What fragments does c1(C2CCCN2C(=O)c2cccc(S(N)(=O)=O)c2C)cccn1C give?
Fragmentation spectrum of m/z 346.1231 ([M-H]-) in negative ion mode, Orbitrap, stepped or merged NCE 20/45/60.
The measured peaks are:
strong [above 30% of base peak]:
346.123 [C17H20N3O3S-]
medium [5-30%]:
61.970 [NOS-] 77.965 [NO2S-] 78.973 [HNO2S-] 79.981 [H2NO2S-] 106.066 [C7H8N-]
weak [below 5%]:
41.998 [CNO-] 63.962 [O2S-] 148.076 [C9H10NO-] 170.028 [C7H8NO2S-] 175.087 [C10H11N2O-] 254.130
